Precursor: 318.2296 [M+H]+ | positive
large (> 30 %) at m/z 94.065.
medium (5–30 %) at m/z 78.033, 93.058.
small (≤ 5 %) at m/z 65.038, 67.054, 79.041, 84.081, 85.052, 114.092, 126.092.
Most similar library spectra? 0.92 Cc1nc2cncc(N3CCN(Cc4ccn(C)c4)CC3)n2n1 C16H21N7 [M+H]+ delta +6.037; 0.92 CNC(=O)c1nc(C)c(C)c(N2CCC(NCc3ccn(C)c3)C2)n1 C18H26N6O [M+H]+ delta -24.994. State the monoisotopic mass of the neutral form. 317.2216. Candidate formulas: C17H27N5O (+2.4 ppm), C17H35NS2 (+3.9 ppm), C14H31N5OS (-8.2 ppm); 8 CHNOPSFCl formulas within 10 ppm. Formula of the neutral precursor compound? C17H27N5O. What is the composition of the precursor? C17H28N5O+. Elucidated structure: CCN1CCOC(CNCc2ccn(C)c2)C1c1nccn1C. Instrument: Bruker timsTOF Pro 2. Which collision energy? 60 eV. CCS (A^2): 176.5.
